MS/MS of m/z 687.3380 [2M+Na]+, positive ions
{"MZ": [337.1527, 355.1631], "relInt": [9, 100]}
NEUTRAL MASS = 332.1736
FORMULA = C18H24N2O4
PRECURSOR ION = C36H48N4NaO8+
INSTRUMENT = Bruker timsTOF Pro 2
COLLISION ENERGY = 60 eV
CCS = 270.3
